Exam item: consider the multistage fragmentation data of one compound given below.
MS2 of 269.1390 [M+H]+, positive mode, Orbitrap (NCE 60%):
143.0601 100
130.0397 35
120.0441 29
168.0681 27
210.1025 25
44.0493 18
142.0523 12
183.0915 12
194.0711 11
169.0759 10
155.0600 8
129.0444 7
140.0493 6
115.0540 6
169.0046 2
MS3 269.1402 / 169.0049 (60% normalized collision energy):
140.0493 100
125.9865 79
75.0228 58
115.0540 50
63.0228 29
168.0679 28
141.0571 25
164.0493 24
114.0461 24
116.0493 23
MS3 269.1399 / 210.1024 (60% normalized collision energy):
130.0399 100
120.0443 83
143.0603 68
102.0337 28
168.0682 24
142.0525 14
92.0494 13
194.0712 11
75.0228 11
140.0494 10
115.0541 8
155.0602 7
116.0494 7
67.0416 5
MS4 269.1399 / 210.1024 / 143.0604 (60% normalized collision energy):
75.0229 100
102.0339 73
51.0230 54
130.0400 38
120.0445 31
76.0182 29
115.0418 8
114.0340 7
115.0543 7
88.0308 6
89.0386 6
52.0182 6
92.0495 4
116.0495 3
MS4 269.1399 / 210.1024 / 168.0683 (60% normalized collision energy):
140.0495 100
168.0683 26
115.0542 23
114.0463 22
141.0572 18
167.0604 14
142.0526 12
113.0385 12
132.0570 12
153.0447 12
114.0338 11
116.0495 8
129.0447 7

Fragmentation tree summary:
C15H17N4O+, minus C2H5NO gives C13H12N3+, minus C2H4N gives C11H8N2+
1. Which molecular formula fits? C15H16N4O
2. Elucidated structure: CC(=O)NC(C)c1cnn(-c2ccc(C#N)cc2)c1C
